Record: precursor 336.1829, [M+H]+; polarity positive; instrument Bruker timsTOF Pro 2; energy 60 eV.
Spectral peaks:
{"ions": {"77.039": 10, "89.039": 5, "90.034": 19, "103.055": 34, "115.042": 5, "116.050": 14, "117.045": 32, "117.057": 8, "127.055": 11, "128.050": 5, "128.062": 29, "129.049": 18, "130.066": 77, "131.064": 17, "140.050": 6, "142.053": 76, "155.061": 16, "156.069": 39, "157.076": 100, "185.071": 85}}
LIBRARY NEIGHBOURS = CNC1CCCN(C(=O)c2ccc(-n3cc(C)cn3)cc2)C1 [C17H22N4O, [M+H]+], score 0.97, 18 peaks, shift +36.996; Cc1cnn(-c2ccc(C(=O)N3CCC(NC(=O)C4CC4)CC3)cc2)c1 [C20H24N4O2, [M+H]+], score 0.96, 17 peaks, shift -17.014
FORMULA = C19H21N5O
DIAGNOSTIC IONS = 77.039 = phenyl
RDBE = 12
NAME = 1-[4-(4-methyl-1H-pyrazol-1-yl)benzoyl]-3-(1H-pyrazol-1-yl)piperidine
SMILES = Cc1cnn(-c2ccc(C(=O)N3CCCC(n4cccn4)C3)cc2)c1
